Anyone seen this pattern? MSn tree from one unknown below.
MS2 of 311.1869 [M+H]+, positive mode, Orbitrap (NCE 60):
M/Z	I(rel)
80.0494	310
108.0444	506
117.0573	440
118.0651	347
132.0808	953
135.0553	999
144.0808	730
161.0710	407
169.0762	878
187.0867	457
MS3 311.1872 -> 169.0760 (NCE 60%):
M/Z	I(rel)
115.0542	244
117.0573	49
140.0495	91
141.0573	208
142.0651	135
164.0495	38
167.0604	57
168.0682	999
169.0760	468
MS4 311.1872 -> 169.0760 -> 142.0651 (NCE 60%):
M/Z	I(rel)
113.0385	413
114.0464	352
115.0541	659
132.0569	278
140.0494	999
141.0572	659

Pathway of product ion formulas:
C18H23N4O+ -(C7H14N2O)-> C11H9N2+ -(CHN)-> C10H8N+
Formula	C18H22N4O
Smiles	CN(C)C(=O)c1cccnc1N1CCC(c2ccccn2)CC1
